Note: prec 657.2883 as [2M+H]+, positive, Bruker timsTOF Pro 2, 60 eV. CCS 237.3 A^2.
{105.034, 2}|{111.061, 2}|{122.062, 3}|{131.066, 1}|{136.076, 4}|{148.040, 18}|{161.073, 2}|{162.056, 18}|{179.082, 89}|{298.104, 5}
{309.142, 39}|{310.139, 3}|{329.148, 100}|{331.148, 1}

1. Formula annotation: C16H19F3N2O2
2. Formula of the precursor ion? C32H39F6N4O4+
3. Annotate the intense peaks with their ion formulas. 136.076 C8H10NO+
4. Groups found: amide, benzene ring, trifluoromethyl
5. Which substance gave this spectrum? N1-methyl-N3-[1-(trifluoromethyl)cyclohexyl]benzene-1,3-dicarboxamide
6. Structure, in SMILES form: CNC(=O)c1cccc(C(=O)NC2(C(F)(F)F)CCCCC2)c1
